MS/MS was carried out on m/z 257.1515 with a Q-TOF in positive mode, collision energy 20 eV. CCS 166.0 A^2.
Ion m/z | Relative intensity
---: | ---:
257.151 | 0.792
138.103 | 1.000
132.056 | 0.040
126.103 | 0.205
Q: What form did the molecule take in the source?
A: [M+H]+
Q: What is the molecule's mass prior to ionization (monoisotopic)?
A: 256.1436
Q: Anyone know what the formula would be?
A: C13H16N6
Q: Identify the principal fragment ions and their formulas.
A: 138.103 C7H12N3+, 132.056 C7H6N3+, 126.103 C6H12N3+
Q: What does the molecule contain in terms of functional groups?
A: nitrile, pyridine
Q: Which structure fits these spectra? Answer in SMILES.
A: CC(C)c1nnc(CNc2ccc(C#N)cn2)n1C
Q: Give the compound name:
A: 6-({[4-methyl-5-(propan-2-yl)-4H-1,2,4-triazol-3-yl]methyl}amino)pyridine-3-carbonitrile
